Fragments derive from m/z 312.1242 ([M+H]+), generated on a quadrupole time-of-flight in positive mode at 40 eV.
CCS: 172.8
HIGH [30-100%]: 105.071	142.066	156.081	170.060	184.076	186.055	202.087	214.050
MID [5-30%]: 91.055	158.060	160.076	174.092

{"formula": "C18H17NO4", "groups": "ester, imide, methoxy, benzene ring", "name": "methyl 4-{3,5-dioxo-4-azatricyclo[5.2.1.0,2,6]dec-8-en-4-yl}-3-methylbenzoate", "smiles": "COC(=O)c1ccc(N2C(=O)C3C4C=CC(C4)C3C2=O)c(C)c1"}
